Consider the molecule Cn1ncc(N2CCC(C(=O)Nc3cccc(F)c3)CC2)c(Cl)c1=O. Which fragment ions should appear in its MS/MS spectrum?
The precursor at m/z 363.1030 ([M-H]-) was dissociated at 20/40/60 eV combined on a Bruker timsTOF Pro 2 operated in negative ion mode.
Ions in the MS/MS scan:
# ProductMz,rel. int.,assignment
363.103,100.0,C17H17ClFN4O2-
327.126,4.2,C17H16FN4O2-
306.082,11.8,
252.055,5.1,C11H11ClN3O2-
216.079,3.9,C11H10N3O2-
204.083,3.0,C12H11FNO-
158.013,75.6,C5H5ClN3O-
110.041,22.7,C6H5FN-
Collision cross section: 188.5
